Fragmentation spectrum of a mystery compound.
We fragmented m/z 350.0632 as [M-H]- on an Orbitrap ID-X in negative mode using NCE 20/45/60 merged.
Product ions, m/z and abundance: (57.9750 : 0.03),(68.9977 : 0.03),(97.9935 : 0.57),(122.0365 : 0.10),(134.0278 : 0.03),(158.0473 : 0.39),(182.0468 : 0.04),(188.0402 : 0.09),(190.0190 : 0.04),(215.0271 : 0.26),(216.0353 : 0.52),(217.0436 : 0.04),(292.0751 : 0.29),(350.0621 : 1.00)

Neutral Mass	351.0711
Fragments	217.0436 C11H9N2OS-, 216.0353 C11H8N2OS-, 215.0271 C11H7N2OS-, 190.0190 C9H6N2OS-, 97.9935 C3H2N2S-
Formula	C15H17N3O3S2
Rdbe	9
Groups	amide; sulfonamide; benzene ring; pyrrolidine; thiazole
Smiles	Cc1ccc(C(=O)Nc2nccs2)cc1S(=O)(=O)N1CCCC1
